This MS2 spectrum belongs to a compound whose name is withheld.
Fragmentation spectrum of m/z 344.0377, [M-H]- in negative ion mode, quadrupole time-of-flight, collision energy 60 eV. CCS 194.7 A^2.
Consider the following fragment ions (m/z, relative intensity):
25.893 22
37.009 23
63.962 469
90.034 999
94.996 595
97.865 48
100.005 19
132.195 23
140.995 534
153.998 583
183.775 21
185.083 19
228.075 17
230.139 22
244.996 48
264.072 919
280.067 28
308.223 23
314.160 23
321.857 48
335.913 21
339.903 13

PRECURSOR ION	C14H15ClNO5S-
FRAGMENTS	264.072 C13H14NO3S-, 153.998 C6H4NO2S-, 63.962 O2S-
FORMULA	C14H16ClNO5S
SMILES	O=C(O)c1ccc(S(=O)(=O)NC2CCOC2C2CC2)cc1Cl
